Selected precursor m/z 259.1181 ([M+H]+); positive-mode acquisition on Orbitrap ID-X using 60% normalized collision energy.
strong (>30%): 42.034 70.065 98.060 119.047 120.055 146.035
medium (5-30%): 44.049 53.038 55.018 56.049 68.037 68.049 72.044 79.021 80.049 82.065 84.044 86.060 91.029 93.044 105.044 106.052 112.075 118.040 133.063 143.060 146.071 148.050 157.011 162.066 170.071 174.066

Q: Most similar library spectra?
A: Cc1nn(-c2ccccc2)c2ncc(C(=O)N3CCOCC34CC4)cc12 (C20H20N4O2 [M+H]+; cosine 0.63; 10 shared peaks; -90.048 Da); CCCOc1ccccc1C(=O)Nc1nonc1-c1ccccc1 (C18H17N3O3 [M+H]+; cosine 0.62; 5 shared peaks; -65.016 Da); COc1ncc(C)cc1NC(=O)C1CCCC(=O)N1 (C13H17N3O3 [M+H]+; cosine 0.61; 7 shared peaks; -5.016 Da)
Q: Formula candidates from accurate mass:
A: C8H15ClN8 (0.0 ppm), C8H14F4N4O (+1.7 ppm), C9H19FO7 (-2.5 ppm), C10H20F2O3S (+2.7 ppm), C13H14N4O2 (-3.3 ppm); 9 CHNOPSFCl formulas within 5 ppm
Q: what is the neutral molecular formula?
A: C13H14N4O2
Q: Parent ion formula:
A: C13H15N4O2+
Q: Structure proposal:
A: O=C(c1cnn2ccncc12)N1CCOCC12CC2
